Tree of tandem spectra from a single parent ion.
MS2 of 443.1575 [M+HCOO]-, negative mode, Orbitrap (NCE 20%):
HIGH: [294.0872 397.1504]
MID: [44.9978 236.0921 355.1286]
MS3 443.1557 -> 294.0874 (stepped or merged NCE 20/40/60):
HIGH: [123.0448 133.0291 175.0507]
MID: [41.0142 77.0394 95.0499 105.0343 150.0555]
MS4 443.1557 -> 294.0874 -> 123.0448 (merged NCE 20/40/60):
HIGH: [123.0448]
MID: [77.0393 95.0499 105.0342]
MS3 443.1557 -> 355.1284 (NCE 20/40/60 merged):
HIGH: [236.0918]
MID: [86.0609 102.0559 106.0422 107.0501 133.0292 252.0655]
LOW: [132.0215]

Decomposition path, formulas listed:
C21H23N4O7- -(C5H11NO4)-> C16H12N3O3- -(C9H5N3O)-> C7H7O2-
Question: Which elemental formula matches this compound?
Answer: C20H22N4O5
Question: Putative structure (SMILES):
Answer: CN(C)C(=O)COC(=O)Cc1ccc(OC(=O)c2ccc(N=C(N)N)cc2)cc1
Question: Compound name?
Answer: Camostat Mesilate
